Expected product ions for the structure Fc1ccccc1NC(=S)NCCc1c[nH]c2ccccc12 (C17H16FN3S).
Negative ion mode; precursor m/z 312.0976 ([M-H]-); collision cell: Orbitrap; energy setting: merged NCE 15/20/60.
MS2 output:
(57.9752 26) (CNS-);(110.0407 23) (C6H5FN-);(135.0360 100);(149.0174 15) (C7H5N2S-);(159.0923 12) (C10H11N2-);(278.1091 10);(292.0911 8) (C17H14N3S-);(312.0968 16) (C17H15FN3S-)
